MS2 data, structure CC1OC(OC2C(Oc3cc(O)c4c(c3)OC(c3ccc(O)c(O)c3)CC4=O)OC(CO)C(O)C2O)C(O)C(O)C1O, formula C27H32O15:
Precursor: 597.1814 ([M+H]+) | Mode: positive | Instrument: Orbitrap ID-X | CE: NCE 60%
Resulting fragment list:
57.0332 7 C3H5O+
71.0487 35 C4H7O+
85.0280 33 C4H5O2+
135.0439 7 C8H7O2+
153.0178 100 C7H5O4+
163.0386 48 C9H7O3+
171.0285 33 C7H7O5+
195.0290 10 C9H7O5+
289.0705 9 C15H13O6+
